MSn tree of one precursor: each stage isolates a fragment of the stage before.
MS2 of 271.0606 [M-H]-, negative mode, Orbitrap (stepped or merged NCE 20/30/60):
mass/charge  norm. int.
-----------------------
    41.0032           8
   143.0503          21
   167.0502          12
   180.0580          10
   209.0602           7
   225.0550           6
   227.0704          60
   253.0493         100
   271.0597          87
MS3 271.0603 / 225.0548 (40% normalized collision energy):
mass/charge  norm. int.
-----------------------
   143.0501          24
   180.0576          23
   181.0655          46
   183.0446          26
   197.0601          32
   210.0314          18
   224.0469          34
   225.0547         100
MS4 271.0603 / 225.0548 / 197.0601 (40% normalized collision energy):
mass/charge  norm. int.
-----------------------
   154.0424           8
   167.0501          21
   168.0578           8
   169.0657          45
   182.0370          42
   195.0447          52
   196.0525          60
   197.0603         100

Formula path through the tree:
C15H11O5-, minus CH2O2 gives C14H9O3-, minus CO gives C13H9O2-
Formula: C15H12O5
Class: Benzenoids > Benzene and substituted derivatives > Benzoic acids and derivatives
Smiles: O=C1OC(c2ccc(O)cc2)Cc2cc(O)cc(O)c21
Name: (3R)-6,8-dihydroxy-3-(4-hydroxyphenyl)-3,4-dihydroisochromen-1-one
